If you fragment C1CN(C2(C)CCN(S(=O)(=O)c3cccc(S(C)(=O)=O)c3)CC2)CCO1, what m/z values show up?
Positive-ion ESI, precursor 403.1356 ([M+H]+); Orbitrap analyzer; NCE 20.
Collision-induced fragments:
tall [over 30%]: m/z 403.1353	88.0753	316.0669
medium [5 to 30%]: m/z 248.0044
